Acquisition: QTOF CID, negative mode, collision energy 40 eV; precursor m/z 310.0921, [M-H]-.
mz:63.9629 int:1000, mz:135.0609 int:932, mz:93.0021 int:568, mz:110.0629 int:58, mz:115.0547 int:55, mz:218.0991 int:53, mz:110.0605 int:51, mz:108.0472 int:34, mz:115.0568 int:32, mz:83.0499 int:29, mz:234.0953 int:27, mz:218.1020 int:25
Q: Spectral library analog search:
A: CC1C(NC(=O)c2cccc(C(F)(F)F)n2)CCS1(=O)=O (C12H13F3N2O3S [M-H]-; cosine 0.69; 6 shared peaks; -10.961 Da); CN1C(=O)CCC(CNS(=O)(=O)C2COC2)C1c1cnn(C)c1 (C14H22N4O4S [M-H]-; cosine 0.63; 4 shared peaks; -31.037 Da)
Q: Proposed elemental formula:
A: C15H18FNO3S
Q: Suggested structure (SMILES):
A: CC1C(NC(=O)C2(c3cccc(F)c3)CC2)CCS1(=O)=O
Q: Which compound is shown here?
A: 1-(3-fluorophenyl)-N-[(2S,3S)-2-methyl-1,1-dioxo-1lambda6-thiolan-3-yl]cyclopropane-1-carboxamide
